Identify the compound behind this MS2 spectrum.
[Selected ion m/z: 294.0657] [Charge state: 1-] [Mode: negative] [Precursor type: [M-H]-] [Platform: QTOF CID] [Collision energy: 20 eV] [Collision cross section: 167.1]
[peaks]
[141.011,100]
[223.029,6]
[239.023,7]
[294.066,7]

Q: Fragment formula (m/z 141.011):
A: C7H6ClO-
Q: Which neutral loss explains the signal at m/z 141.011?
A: C6H7N3O2
Q: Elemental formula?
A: C13H14ClN3O3
Q: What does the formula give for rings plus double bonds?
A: 8
Q: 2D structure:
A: c1c(Cl)ccc(OCC(=O)Nc2nonc2CC)c1C
